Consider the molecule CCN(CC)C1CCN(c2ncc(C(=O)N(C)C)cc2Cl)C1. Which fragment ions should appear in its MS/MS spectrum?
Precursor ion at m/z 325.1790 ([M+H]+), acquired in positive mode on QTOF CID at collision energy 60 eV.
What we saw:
[72.0449,100] "C3H6NO+", [86.0971,74] "C5H12N+", [111.9953,89] "C5H3ClN+", [139.9903,36] "C6H3ClNO+", [145.0759,28] "C9H9N2+", [151.0072,35] "C7H4ClN2+", [153.0219,77] "C7H6ClN2+", [155.0019,58] "C6H4ClN2O+", [164.0237,31], [165.0225,37] "C8H6ClN2+", [166.0282,37], [169.0167,98] "C7H6ClN2O+", [179.0374,34] "C9H8ClN2+", [181.0168,48] "C8H6ClN2O+", [183.0327,88] "C8H8ClN2O+", [212.0591,52] "C9H11ClN3O+", [224.0589,68] "C10H11ClN3O+", [252.0902,32] "C12H15ClN3O+"
